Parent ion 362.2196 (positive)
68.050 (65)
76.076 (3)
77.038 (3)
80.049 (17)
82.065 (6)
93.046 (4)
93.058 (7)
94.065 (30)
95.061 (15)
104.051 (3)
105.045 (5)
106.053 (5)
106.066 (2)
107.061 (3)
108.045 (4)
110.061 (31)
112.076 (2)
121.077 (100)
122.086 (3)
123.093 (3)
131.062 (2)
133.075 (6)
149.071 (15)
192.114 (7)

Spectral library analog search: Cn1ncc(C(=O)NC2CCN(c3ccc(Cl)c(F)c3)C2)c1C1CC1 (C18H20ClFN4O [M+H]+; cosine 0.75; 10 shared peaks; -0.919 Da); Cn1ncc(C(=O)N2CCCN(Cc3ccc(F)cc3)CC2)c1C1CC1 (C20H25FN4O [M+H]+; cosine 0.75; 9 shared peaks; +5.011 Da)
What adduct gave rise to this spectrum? [M+H]+
Formulas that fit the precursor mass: C18H27N5O3 (+2.6 ppm), C13H27F4N5O2 (+6.2 ppm), C17H31NO7 (+6.3 ppm), C15H31N5O3S (-6.7 ppm), C13H25F2N9O (-7.4 ppm); 24 CHNOPSFCl formulas within 10 ppm
State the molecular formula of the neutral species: C18H27N5O3
Q: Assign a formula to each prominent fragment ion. 121.077 C7H9N2+; 110.061 C6H8NO+; 94.065 C6H8N+; 80.049 C5H6N+; 68.050 C4H6N+
What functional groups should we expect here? lactam, methoxy, secondary amine, pyrazole
Any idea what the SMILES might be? COCCN1C(=O)CC(CNCc2c(C)noc2C)C1c1cnn(C)c1
Which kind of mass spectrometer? Bruker timsTOF Pro 2
Which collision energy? 60 eV
CCS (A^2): 187.4
